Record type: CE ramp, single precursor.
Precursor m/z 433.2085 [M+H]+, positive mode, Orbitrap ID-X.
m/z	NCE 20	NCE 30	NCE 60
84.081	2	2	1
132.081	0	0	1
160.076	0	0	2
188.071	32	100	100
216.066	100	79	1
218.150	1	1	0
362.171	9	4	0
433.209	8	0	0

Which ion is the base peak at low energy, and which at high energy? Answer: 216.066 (C12H10NO3+) and 188.071 (C11H10NO2+), respectively.
MS2 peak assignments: 216.066 C12H10NO3+, 188.071 C11H10NO2+
Q: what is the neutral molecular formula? C21H28N4O6
Structure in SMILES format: Cc1c(CC(=O)NCCCCC(NC(=O)C(C)N)C(=O)O)c(=O)oc2cc(N)ccc12
Common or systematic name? D-Ala-Lys-AMCA
